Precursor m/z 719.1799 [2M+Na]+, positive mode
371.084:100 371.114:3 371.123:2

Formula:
C17H17FN2O3S
Instrument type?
Bruker timsTOF Pro 2
Energy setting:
stepped 20/40/60 eV
CCS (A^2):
236.8
